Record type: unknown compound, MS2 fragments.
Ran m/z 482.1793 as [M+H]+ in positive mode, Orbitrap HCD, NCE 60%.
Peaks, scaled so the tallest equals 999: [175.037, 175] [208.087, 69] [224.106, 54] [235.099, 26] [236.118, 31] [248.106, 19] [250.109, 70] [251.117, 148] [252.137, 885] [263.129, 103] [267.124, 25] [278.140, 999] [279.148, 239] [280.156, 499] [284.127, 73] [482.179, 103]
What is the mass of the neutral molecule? 481.1726. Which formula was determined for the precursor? C25H23F3N5O2+. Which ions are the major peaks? 280.156 C16H18N5+; 278.140 C16H16N5+; 175.037 C8H6F3O+. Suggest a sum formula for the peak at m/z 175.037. C8H6F3O+. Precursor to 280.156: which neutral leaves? C9H5F3O2. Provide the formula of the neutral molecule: C25H22F3N5O2. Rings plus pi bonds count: 16. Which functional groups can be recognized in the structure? amide; aniline nitrogen; benzene ring; pyrimidine; trifluoromethyl. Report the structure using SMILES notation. c1(CC(=O)N2CCc3cc(-c4cn(CC)c5ncnc(N)c45)ccc32)cccc(OC(F)(F)F)c1. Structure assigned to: RIPK1-IN-7.
